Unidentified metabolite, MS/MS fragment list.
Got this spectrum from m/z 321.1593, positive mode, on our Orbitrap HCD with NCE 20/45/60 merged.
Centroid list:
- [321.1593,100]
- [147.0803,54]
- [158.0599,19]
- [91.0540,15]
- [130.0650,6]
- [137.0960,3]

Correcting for [M+H]+, the parent compound comes out at 321.1593 - 1.0073 = 320.1520 Da.
Mass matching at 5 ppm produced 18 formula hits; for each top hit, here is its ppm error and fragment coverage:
C10H18F2N8O2 -0.2 ppm, 74%
C20H20N2O2 -1.4 ppm, 100%
C13H17FN8O +3.4 ppm, 100%
C17H21FN2O3 -5.0 ppm, 100%
Candidate C20H20N2O2 preferred (-1.4 ppm, RDBE 12); candidates such as C13H17FN8O achieve the same coverage only with more heteroatom kinds.
So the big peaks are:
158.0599 C10H8NO+, loss of C10H13NO
147.0803 C10H11O+, loss of C10H10N2O
130.0650 C9H8N+, loss of C11H13NO2
91.0540 C7H7+, loss of C13H14N2O2; benzyl/tropylium
Annotated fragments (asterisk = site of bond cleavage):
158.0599 *Cc1ccc(-c2ccoc2)nc1
147.0803 *C(=O)c1ccc(CCC)cc1
91.0540 *Cc1ccc(*)cc1
Formula C20H20N2O2 - structure CCCc1ccc(C(=O)NCc2ccc(-c3ccoc3)nc2)cc1.
